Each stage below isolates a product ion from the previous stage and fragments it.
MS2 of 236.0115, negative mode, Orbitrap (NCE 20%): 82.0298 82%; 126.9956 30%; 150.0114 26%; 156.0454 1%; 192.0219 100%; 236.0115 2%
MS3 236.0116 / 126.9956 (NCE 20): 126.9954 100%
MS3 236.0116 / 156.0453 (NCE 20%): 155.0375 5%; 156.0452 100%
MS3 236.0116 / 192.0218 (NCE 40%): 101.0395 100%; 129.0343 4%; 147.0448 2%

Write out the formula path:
C11H7ClNO3-, minus CHClO2 gives C10H6NO-
C11H7ClNO3-, minus CO2 gives C10H7ClNO-
Precursor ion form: [M-H]-
Molecular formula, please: C11H8ClNO3
What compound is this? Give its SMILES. Cc1onc(-c2ccccc2Cl)c1C(=O)O
